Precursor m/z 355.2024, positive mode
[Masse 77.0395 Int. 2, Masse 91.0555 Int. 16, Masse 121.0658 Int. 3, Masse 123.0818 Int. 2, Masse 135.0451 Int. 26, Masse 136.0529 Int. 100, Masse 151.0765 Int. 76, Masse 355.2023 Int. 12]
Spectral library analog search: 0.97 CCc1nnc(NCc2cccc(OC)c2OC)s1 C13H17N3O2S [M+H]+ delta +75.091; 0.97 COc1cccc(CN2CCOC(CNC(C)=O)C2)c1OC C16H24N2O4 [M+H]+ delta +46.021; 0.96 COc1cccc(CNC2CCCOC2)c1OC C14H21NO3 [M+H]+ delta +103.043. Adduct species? [M+H]+. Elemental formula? C21H26N2O3. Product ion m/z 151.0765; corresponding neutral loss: C12H16N2O. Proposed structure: COc1cccc(CNC2CCN(C(=O)Cc3ccccc3)C2)c1OC. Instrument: Bruker timsTOF Pro 2. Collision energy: stepped 20/40/60 eV. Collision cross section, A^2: 179.0.
